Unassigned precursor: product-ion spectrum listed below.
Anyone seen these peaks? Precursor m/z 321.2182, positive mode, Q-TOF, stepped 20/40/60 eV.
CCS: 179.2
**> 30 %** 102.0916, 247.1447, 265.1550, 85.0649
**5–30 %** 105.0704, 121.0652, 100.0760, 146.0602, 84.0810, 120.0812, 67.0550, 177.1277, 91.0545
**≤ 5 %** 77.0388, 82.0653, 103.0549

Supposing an [M+H]+ ion, M works out to 321.2182 - 1.0073 = 320.2109 Da.
10 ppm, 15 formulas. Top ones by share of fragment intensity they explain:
C11H28N8OS +0.8 ppm, 76%
C18H28N2O3 +2.9 ppm, 100%
C13H29ClN6O +5.6 ppm, 76%
C11H25FN8O2 +7.7 ppm, 78%
C18H28N2O3 explains the most fragment signal, so it is taken as the formula (+2.9 ppm, 6 rings plus double bonds).
Taking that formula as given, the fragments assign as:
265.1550 C14H21N2O3+, loss of butene (C4H8)
247.1447 C14H19N2O2+, loss of C4H10O
105.0704 C8H9+, loss of C10H20N2O3
102.0916 C5H12NO+, loss of C13H17NO2
85.0649 C5H9O+, loss of C13H20N2O2
Portions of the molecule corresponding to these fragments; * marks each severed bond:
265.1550 *OCc1cccc(CNC(=O)NCC2CCCO2)c1
247.1447 *Cc1cccc(CNC(=O)NCC2CCCO2)c1
105.0704 *Cc1cccc(C*)c1
102.0916 *NCC1CCCO1
Top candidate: 1-({3-[(tert-butoxy)methyl]phenyl}methyl)-3-[(oxolan-2-yl)methyl]urea, C18H28N2O3, SMILES CC(C)(C)OCc1cccc(CNC(=O)NCC2CCCO2)c1
